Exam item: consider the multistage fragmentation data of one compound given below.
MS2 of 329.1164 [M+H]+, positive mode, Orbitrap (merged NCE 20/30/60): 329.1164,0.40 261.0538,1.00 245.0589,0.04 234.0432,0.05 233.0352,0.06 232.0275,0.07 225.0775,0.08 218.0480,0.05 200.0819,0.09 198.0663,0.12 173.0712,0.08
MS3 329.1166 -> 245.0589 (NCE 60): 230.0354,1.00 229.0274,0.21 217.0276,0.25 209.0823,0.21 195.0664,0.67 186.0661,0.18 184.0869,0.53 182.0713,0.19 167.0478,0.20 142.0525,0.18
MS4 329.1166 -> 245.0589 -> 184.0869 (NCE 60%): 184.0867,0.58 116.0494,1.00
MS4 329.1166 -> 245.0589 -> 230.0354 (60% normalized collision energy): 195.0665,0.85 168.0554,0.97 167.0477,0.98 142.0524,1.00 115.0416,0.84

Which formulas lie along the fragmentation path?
C17H18ClN4O+ -(C5H8O)-> C12H10ClN4+ -(CClN)-> C11H10N3+
C17H18ClN4O+ -(C5H8O)-> C12H10ClN4+ -(CH3)-> C11H7ClN4+
Q: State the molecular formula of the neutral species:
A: C17H17ClN4O
Q: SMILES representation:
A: CN1C(=O)c2ccccc2N(C2CCCC2)c2nc(Cl)ncc21
Q: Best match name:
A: 2-chloro-11-cyclopentyl-5-methyl-5H-benzo[e]pyrimido[5,4-b][1,4]diazepin-6(11H)-one
